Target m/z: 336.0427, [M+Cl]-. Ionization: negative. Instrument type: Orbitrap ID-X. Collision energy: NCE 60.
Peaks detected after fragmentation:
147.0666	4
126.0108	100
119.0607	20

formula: C14H12ClN5O
smiles: Cn1nnc2cc(NC(=O)Nc3ccc(Cl)cc3)ccc21
name: N-(4-chlorophenyl)-N'-(1-methyl-1H-1,2,3-benzotriazol-5-yl)urea
